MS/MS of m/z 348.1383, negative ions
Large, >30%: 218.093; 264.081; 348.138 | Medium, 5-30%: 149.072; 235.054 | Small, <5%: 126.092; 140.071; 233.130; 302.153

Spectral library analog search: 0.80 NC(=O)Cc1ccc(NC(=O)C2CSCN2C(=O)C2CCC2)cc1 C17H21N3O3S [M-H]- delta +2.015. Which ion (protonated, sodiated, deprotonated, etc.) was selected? [M-H]-. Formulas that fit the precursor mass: C17H23N3O3S (-1.2 ppm), C18H16FN7 (+1.3 ppm), C20H19N3O3 (+8.4 ppm); 60 CHNOPSFCl formulas within 10 ppm. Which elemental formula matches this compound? C17H23N3O3S. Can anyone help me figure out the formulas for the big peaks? 264.081 C12H14N3O2S-, 235.054 C11H11N2O2S-, 218.093 C11H12N3O2-, 149.072 C8H9N2O-, 126.092 C7H12NO-. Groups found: amide; thioether; benzene ring. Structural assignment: CCC(C)C(=O)N1CSCC1C(=O)Nc1ccc(C(=O)NC)cc1. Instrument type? Bruker timsTOF Pro 2. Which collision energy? 20 eV. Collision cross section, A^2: 198.3.
